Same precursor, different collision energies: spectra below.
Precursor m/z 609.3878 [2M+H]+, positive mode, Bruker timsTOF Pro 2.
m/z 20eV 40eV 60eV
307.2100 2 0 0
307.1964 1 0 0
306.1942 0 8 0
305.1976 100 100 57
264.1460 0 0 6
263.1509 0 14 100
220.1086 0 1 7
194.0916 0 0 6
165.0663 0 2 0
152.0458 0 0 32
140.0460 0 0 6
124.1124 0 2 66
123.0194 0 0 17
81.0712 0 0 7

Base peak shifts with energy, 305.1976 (C16H25N4O2+) first, then 263.1509 (C13H19N4O2+) at the top of the ramp.
{"fragments": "305.1976 C16H25N4O2+; 263.1509 C13H19N4O2+; 152.0458 C6H6N3O2+; 124.1124 C8H14N+; 123.0194 C5H3N2O2+", "formula": "C16H24N4O2", "smiles": "CC(C)Oc1cnc(C(=O)N2CCC3(CCN(C)C3)C2)cn1"}
